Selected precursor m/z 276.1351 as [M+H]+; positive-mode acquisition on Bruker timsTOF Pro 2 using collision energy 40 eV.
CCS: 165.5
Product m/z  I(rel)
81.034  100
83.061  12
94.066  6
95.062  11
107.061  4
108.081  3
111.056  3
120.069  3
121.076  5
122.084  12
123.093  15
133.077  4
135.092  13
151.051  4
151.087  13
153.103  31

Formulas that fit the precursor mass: C11H18FN3O4 (-1.1 ppm), C14H17N3O3 (+3.0 ppm), C8H19F2N3O5 (-5.3 ppm), C12H14FN7 (-6.0 ppm), C9H18ClN7O (+6.1 ppm); 17 CHNOPSFCl formulas within 10 ppm
Top-ranked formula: C14H17N3O3
Report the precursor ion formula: C14H18N3O3+
Structure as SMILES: Cn1nccc1C1OCCC1C(=O)NCc1ccco1
Title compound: (2R,3R)-N-[(furan-2-yl)methyl]-2-(1-methyl-1H-pyrazol-5-yl)oxolane-3-carboxamide
